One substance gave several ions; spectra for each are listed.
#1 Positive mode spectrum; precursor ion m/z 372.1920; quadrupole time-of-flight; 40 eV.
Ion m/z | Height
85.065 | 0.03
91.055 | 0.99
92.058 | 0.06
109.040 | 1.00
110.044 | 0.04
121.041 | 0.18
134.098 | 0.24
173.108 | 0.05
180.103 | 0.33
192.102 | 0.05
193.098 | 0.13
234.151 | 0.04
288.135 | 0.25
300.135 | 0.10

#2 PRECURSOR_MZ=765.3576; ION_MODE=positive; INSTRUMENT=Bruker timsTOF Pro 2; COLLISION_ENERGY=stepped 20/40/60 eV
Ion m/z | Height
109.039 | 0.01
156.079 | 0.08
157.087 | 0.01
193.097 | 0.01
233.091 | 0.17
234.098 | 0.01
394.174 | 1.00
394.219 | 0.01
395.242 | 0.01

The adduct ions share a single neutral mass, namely 371.1847 from 372.1920 as [M+H]+; 371.1842 from 765.3576 as [2M+Na]+.
Formula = C20H25N3O4
Fragments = from the [M+H]+ precursor, 288.135 C15H18N3O3+, 180.103 C10H14NO2+, 134.098 C9H12N+, 109.040 C5H5N2O+, 91.055 C7H7+
Smiles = Cc1c(C(=O)N(Cc2ccccc2)C(C)C(=O)O)cnn1C1CCOCC1
